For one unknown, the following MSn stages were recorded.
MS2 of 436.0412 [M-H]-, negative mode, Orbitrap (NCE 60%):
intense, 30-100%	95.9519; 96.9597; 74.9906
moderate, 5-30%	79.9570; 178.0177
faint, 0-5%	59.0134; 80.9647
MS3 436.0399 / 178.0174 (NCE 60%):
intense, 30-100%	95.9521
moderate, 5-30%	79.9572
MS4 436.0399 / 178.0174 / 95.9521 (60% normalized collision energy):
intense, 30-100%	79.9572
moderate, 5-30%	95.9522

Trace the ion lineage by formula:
C12H22NO10S3-, minus C7H14O6S2 gives C5H8NO4S-, minus C5H8N gives O4S-
formula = C12H23NO10S3
class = Carbohydrates and carbohydrate conjugates
np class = Amino acids and Peptides; Amino acid glycosides
name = Glucoraphanin
smiles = C[S+]([O-])CCCCC(=NOS(=O)(=O)O)SC1OC(CO)C(O)C(O)C1O
main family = Brassicaceae
